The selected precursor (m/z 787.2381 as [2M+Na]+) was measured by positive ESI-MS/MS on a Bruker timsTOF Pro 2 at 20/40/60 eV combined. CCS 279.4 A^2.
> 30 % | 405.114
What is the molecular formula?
C20H16F2N4O2
